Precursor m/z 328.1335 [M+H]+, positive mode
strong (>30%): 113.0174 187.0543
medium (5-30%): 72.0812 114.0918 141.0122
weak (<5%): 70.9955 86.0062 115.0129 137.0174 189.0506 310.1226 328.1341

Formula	C14H21N3O4S
Precursor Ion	C14H22N3O4S+
Fragments	187.0543 C7H11N2O2S+, 113.0174 C4H5N2S+, 72.0812 C4H10N+
Rdbe	6
Smiles	CCOC(=O)Cc1csc(NC(=O)C(NC(C)=O)C(C)C)n1
Instrument	Bruker timsTOF Pro 2
Collision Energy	20/40/60 eV combined
Ccs	180.1
